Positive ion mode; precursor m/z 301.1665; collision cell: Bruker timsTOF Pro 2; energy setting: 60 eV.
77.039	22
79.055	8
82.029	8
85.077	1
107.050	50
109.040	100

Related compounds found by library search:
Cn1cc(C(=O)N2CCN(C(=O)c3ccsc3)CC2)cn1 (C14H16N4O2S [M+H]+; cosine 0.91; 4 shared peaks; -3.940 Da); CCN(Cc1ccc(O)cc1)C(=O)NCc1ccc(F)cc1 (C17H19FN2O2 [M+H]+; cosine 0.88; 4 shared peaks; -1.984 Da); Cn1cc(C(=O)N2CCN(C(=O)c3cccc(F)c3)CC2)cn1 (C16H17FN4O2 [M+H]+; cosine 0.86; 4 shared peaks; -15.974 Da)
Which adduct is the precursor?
[M+H]+
Formula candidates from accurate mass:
C9H20N10S (-0.3 ppm), C16H20N4O2 (+2.0 ppm), C9H17FN10O (+7.1 ppm), C12H26ClFN2O3 (-7.9 ppm); 25 CHNOPSFCl formulas within 10 ppm
Which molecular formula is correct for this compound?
C16H20N4O2
Indicative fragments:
77.039 = phenyl
Connectivity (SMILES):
N1(Cc2cccc(O)c2)CCN(C(=O)c2cn[nH]c2C)CC1
Title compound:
3-{[4-(5-methyl-1H-pyrazole-4-carbonyl)piperazin-1-yl]methyl}phenol
